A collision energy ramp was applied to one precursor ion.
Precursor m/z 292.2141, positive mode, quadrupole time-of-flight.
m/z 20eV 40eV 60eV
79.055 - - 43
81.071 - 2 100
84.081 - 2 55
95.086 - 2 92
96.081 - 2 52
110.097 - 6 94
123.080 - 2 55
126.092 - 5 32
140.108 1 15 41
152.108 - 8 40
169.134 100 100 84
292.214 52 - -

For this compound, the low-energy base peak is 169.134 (C9H17N2O+) and the high-energy base peak is 81.071 (C6H9+).
adduct: [M+H]+
fragments: 169.134 C9H17N2O+, 152.108 C9H14NO+, 140.108 C8H14NO+, 126.092 C7H12NO+, 123.080 C8H11O+, 110.097 C7H12N+, 96.081 C6H10N+, 95.086 C7H11+
formula: C15H25N5O
smiles: NC(=O)CCC1CCCN(Cc2nnc3n2CCCC3)C1
